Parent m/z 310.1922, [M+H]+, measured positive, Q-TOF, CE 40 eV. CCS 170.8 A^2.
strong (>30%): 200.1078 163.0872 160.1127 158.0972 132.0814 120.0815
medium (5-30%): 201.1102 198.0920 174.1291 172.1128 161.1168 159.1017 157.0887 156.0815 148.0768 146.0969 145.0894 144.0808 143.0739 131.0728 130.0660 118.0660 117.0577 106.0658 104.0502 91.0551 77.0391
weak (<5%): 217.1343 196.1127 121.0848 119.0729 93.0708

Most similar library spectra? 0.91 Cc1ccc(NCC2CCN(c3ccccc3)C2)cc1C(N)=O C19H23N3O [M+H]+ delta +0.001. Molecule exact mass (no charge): 309.1841. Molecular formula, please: C19H23N3O. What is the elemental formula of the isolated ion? C19H24N3O+. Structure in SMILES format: c1cccc(N2CCC(CNc3cc(C(N)=O)ccc3C)C2)c1. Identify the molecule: 4-methyl-3-{[(1-phenylpyrrolidin-3-yl)methyl]amino}benzamide.
